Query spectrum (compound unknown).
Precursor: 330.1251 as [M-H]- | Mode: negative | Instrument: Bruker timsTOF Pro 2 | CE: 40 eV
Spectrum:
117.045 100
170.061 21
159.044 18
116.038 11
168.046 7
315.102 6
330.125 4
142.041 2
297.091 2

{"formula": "C20H17N3O2", "smiles": "COc1ccc2cc(CNC(=O)c3c[nH]c4ncccc34)ccc2c1"}
